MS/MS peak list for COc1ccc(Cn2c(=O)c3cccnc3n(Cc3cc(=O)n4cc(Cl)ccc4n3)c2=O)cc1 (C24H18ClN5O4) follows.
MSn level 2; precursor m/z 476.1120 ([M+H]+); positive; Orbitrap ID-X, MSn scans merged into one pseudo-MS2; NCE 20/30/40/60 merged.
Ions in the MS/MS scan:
65.039 5 C5H5+
77.038 11 C6H5+
78.046 35 C6H6+
91.054 13 C7H7+
95.049 9 C6H7O+
121.065 100 C8H9O+
